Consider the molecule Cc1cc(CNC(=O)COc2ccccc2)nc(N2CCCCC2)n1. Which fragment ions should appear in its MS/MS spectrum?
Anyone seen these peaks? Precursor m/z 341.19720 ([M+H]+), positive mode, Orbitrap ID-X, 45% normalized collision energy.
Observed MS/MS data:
x: 205.14476 | height: 1000 | label: C11H17N4+; x: 341.19681 | height: 454 | label: C19H25N4O2+; x: 191.14169 | height: 374 | label: C11H17N3+; x: 207.16048 | height: 271 | label: C11H19N4+; x: 190.13382 | height: 264 | label: C11H16N3+; x: 217.12111 | height: 195; x: 248.16321 | height: 195; x: 206.15260 | height: 141 | label: C11H18N4+
